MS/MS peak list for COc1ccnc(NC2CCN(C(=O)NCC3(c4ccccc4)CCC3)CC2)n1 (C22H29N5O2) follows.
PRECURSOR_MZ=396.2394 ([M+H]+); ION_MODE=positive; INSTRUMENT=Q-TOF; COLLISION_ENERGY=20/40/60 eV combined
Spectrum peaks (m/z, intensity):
         M/Z    Rel. Int.   annotation
    396.2396         1.00  C22H30N5O2+
    235.1198         0.58  C11H15N4O2+
    126.0672         0.31     C5H8N3O+
    209.1407         0.15   C10H17N4O+
     84.0814         0.12      C5H10N+
    164.0831         0.07    C8H10N3O+
     91.0551         0.04        C7H7+
    109.0405         0.04     C5H5N2O+
    192.1144         0.03   C10H14N3O+
    207.0885         0.02   C9H11N4O2+
CCS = 191.0
